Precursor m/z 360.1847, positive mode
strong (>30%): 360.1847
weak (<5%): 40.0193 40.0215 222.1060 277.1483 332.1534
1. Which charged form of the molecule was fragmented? [M+H]+
2. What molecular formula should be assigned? C18H25N5OS
3. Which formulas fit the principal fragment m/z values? 277.1483 C14H21N4S+; 222.1060 C11H16N3S+
4. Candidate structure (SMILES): CSc1nc(C2CCC2)cc(N2CCN(Cc3cc(C)on3)CC2)n1
5. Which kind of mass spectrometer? Orbitrap ID-X
6. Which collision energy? NCE 20%
